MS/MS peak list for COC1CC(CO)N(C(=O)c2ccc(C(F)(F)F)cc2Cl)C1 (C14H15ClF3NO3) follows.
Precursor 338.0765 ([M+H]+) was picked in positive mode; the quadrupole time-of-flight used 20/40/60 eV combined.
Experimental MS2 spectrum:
[82.066,3] C5H8N+ / [114.092,3] C6H12NO+ / [144.019,3] / [178.988,55] C7H3ClF3+ / [206.983,100] / [306.052,10] C13H12ClF3NO2+ /
[320.067,13] C14H14ClF3NO2+ / [338.078,46] C14H16ClF3NO3+
Ion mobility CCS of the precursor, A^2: 168.2
